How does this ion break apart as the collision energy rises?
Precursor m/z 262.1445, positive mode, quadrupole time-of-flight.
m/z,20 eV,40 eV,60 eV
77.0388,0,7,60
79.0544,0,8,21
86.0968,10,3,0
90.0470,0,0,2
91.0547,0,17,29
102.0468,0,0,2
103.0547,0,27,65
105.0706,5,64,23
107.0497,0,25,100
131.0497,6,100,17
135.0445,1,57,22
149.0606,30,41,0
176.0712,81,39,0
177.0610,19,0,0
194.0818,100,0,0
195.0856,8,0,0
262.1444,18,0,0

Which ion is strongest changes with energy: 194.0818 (C10H12NO3+) at the low end, 107.0497 (C7H7O+) at the high end.
- By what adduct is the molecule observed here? [M+H]+
- For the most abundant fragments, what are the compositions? 194.0818 C10H12NO3+, 176.0712 C10H10NO2+, 149.0606 C9H9O2+, 135.0445 C8H7O2+, 131.0497 C9H7O+, 107.0497 C7H7O+, 105.0706 C8H9+, 103.0547 C8H7+
- So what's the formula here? C15H19NO3
- Structure, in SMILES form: CC1(NC(=O)CCc2ccc(C(=O)O)cc2)CCC1
